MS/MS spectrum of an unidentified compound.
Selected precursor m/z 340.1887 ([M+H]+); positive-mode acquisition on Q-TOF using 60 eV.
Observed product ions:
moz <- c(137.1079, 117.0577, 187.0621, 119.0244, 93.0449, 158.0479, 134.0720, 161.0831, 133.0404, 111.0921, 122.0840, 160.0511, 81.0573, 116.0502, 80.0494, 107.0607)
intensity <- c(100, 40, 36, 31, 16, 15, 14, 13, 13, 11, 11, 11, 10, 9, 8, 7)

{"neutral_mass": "339.1808", "fragments": "187.0621 C9H7N4O+; 137.1079 C8H13N2+; 119.0244 C6H3N2O+", "formula": "C17H21N7O", "groups": "urea; pyridine; pyrazole", "smiles": "Cc1nn(C)c(C)c1C(C)NC(=O)Nc1ccc(-n2cccn2)nc1"}
